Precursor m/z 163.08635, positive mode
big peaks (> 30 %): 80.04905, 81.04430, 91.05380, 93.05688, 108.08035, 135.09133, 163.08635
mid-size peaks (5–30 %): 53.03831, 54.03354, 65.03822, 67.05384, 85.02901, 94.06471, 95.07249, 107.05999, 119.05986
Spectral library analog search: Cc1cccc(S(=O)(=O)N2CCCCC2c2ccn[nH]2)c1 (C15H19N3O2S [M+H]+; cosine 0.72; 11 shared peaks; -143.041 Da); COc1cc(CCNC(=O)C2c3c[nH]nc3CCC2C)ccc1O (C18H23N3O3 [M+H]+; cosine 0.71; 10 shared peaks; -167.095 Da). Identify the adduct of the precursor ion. [M+H-H2O]+. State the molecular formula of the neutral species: C9H12N2O2. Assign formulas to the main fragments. 135.09133 C8H11N2+, 107.05999 C6H7N2+, 93.05688 C6H7N+, 81.04430 C4H5N2+, 53.03831 C4H5+. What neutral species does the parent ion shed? CO (carbon monoxide) to 135.09133. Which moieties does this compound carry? carboxylic acid; pyrazole. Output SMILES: C1CCCc2c(C(=O)O)n[nH]c2C1. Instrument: Orbitrap ID-X. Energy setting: merged NCE 20/45/60.
